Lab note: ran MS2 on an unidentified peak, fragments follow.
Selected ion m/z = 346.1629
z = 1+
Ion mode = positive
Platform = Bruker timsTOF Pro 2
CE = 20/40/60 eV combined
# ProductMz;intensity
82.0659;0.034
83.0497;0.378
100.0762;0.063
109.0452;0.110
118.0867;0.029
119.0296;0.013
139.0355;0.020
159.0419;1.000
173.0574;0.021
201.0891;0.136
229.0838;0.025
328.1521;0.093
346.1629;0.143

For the [M+H]+ case the neutral comes to 346.1629 - 1.0073 = 345.1556 Da.
Filtering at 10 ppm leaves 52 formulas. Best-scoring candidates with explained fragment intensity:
C17H22F3NO3 +1.3 ppm, 100%
C15H19N7O3 +2.0 ppm, 94%
C14H23N3O7 +5.9 ppm, 94%
Discriminating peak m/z 109.0452: C17H22F3NO3 explains as C7H6F+; C15H19N7O3 has no candidate.
Fragment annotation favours C17H22F3NO3, with a +1.3 ppm error and RDBE of 6.
My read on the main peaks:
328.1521 C17H21F3NO2+, loss of water (H2O)
201.0891 C11H12F3+, loss of C6H11NO3
159.0419 C8H6F3+, loss of C9H17NO3
109.0452 C7H6F+, loss of C10H17F2NO3
83.0497 C5H7O+, loss of C12H16F3NO2
The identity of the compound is C(CC)(Cc1ccc(C(F)(F)F)cc1)C(=O)NCC1(O)CCOC1, formula C17H22F3NO3.
